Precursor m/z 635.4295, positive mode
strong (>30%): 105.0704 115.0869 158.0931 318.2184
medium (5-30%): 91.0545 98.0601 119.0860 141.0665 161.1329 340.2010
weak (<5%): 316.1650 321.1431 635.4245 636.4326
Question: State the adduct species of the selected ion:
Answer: [2M+H]+
Question: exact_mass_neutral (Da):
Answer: 317.2103
Question: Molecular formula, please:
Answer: C18H27N3O2
Question: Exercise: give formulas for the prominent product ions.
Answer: 318.2184 C18H28N3O2+, 161.1329 C12H17+, 158.0931 C6H12N3O2+, 141.0665 C6H9N2O2+, 115.0869 C5H11N2O+, 98.0601 C5H8NO+, 91.0545 C7H7+
Question: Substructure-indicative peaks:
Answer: 91.0545 = benzyl/tropylium
Question: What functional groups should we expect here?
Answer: lactam, urea, benzene ring
Question: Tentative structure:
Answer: CCC(CC)C(NC(=O)NCC1CCC(=O)N1)c1ccccc1
Question: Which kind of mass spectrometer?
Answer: Bruker timsTOF Pro 2
Question: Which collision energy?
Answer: stepped 20/40/60 eV
Question: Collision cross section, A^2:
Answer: 254.7
